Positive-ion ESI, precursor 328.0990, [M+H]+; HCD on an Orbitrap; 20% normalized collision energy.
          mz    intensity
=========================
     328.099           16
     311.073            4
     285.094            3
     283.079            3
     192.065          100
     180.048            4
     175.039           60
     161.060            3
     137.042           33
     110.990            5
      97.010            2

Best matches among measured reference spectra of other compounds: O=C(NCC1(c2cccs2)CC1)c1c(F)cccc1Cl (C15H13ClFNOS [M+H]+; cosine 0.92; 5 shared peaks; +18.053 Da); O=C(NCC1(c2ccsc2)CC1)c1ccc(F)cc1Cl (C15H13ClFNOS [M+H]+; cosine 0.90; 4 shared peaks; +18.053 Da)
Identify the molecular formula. C18H17NO3S
What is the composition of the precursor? C18H18NO3S+
Annotation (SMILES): COc1cccc2cc(C(=O)NCC3(c4ccsc4)CC3)oc12
